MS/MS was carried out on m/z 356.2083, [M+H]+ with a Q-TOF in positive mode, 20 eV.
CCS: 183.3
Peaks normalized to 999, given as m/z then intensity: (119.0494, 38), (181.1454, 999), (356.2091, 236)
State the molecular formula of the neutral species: C19H25N5O2. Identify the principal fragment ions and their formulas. 181.1454 C9H17N4+; 119.0494 C8H7O+. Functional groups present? amide, benzene ring, piperidine. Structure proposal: CCn1cnnc1C1CCN(C(=O)CNC(=O)c2ccccc2C)CC1. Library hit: N-{2-[4-(4-ethyl-4H-1,2,4-triazol-3-yl)piperidin-1-yl]-2-oxoethyl}-2-methylbenzamide.
